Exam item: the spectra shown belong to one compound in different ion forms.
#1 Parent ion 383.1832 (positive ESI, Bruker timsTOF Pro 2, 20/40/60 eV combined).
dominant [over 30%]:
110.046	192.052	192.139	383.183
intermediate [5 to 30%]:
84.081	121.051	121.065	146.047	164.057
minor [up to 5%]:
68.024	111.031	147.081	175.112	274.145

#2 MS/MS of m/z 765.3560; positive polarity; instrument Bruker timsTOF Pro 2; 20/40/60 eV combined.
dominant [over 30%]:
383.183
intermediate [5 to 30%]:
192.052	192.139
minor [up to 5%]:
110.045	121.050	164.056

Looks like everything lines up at 382.1759 from 383.1832 as [M+H]+, 382.1744 from 765.3560 as [2M+H]+ neutral.
State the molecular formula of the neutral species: C19H22N6O3. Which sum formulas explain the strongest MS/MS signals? from the [M+H]+ precursor, 192.139 C12H18NO+, 192.052 C7H6N5O2+, 164.057 C6H6N5O+, 110.046 C3H4N5+, 84.081 C5H10N+. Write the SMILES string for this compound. COc1cccc(C2CCN(C(=O)CCc3nc(-c4nnc[nH]4)no3)CC2)c1.
